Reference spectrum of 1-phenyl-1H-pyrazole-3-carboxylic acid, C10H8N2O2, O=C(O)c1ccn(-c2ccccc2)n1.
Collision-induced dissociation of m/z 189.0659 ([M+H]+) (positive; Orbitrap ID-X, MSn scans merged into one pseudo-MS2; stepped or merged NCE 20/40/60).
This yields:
62.0150 | 5%
63.0228 | 26%
88.0306 | 8%
89.0384 | 52%
95.0490 | 14%
114.0337 | 11%
115.0416 | 19%
116.0493 | 71%
134.0599 | 25%
142.0524 | 62%
171.0553 | 22%
189.0658 | 100%
